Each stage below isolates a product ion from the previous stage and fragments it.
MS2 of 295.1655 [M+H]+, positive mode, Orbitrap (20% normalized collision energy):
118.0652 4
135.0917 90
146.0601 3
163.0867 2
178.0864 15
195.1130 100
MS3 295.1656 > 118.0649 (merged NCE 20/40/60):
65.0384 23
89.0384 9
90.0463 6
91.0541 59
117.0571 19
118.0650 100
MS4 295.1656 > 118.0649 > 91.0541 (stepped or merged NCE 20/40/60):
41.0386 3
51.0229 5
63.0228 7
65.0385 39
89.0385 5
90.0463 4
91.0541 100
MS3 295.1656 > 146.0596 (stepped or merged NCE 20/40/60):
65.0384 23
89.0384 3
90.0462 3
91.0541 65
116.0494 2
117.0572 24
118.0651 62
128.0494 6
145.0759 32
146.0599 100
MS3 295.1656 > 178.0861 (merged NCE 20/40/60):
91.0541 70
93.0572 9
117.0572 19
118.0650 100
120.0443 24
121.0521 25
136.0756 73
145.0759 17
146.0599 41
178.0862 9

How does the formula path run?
C15H23N2O4+ -(C7H15NO4)-> C8H8N+ -(CHN)-> C7H7+
C15H23N2O4+ -(C6H15NO3)-> C9H8NO+
C15H23N2O4+ -(C5H11NO2)-> C10H12NO2+
Which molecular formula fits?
C15H22N2O4
Molecular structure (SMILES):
C(Cc1cccc(N)c1)(NC(=O)OC(C)(C)C)C(=O)OC
